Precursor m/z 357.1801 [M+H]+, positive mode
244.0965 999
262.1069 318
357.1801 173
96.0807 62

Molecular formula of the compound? C20H24N2O4. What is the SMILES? c1ccc(C(=O)N2CCCCCC2=O)cc1C(=O)N1CCCCCC1=O. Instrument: Orbitrap ID-X. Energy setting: NCE 15%.
